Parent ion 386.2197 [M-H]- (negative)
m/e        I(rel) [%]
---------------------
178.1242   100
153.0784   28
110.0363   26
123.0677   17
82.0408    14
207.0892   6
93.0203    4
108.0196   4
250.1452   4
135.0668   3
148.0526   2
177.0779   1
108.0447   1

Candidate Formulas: C20H29N5O3 (-0.2 ppm), C19H37Cl2F2N (-0.4 ppm), C18H28F3N5O (+6.1 ppm); 46 CHNOPSFCl formulas within 10 ppm
Formula: C20H29N5O3
Precursor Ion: C20H28N5O3-
Fragments: 207.0892 C9H11N4O2-, 178.1242 C11H16NO-, 153.0784 C6H9N4O-, 123.0677 C5H7N4-, 110.0363 C4H4N3O-, 108.0196 C4H2N3O-, 93.0203 C3HN4-, 82.0408 C3H4N3-
Rdbe: 9
Smiles: O=C(CCNC(=O)C12CC3CC(CC(C3)C1)C2)N1CCOCC1c1nc[nH]n1
Name: N-{3-oxo-3-[3-(1H-1,2,4-triazol-3-yl)morpholin-4-yl]propyl}adamantane-1-carboxamide
Instrument: Bruker timsTOF Pro 2
Collision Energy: 60 eV
Ccs: 193.4
